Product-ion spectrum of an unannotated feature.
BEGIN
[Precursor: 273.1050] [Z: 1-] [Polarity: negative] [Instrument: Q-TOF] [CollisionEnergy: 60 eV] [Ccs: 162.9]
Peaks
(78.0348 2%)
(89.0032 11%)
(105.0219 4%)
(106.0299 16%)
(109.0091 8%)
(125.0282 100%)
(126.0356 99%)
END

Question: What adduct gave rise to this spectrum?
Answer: [M-H]-
Question: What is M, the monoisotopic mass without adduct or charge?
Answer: 274.1118
Question: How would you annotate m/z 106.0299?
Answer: C6H4NO-
Question: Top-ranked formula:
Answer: C15H15FN2O2
Question: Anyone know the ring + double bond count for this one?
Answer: 9
Question: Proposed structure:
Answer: O=C(CCCc1ccccn1)Nc1cc(F)ccc1O
